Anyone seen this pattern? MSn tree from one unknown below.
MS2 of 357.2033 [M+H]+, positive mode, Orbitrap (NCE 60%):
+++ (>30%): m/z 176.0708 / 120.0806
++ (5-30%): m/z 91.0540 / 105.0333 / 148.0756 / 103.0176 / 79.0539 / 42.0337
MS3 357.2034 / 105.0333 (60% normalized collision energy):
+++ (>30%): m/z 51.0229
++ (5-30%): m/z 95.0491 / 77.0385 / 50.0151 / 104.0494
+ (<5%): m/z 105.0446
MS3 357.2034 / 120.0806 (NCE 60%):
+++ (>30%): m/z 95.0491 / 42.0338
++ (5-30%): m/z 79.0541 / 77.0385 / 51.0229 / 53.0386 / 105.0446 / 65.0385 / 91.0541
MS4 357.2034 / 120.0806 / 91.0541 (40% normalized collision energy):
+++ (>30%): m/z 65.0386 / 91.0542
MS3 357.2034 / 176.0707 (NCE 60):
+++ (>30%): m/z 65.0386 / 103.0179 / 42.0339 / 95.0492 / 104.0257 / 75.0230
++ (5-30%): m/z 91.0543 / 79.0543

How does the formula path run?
C18H25N6O2+, minus C11H20N6O gives C7H5O+
C18H25N6O2+, minus C10H15N5O2 gives C8H10N+, minus CH3N gives C7H7+
C18H25N6O2+, minus C8H15N5 gives C10H10NO2+
FORMULA	C18H24N6O2
SMILES	CN(C)C(=O)c1ccc(C(=O)N2CCC(c3nc(N)n(C)n3)CC2)cc1
